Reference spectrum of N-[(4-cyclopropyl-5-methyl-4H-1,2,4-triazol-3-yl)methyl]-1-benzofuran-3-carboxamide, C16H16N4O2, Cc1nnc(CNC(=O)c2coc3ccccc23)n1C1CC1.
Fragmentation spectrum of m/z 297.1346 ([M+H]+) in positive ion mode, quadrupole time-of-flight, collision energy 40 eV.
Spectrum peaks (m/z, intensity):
     Mass Rel. Int. Annotation
-----------------------------
  89.0386         6     C7H5+
 117.0340         2    C8H5O+
 136.0873         9  C7H10N3+
 145.0290       100   C9H5O2+
Collision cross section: 171.6
